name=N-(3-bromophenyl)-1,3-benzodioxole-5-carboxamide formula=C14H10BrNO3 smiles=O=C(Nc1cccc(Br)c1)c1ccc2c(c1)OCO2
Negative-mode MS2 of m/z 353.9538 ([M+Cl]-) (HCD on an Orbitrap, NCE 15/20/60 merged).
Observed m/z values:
mz[317.9764] = 100 / mz[78.9182] = 52 / mz[93.0341] = 16
